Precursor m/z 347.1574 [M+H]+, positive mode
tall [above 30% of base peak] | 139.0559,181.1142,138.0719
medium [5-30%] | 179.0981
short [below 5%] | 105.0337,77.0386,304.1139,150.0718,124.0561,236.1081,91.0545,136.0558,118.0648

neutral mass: 346.1493
formula: C19H20F2N2O2
fragments: 179.0981 C10H12FN2+; 138.0719 C8H9FN+
rdbe: 10
smiles: COc1ccc(CC(=O)N2CCN(c3ccccc3F)CC2)cc1F
instrument: Bruker timsTOF Pro 2
collision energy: 40 eV
ccs: 175.0
